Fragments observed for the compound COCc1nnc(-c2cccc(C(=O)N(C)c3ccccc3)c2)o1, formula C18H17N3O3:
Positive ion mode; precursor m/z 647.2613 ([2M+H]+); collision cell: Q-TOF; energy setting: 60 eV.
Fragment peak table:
- > 30 %: 217.0617 [C11H9N2O3+],324.1355 [C18H18N3O3+],238.0868
- 5–30 %: 134.0597 [C8H8NO+]
- ≤ 5 %: 292.1087 [C17H14N3O2+],218.0607,189.0656 [C10H9N2O2+],230.0930 [C12H12N3O2+]
CCS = 249.4
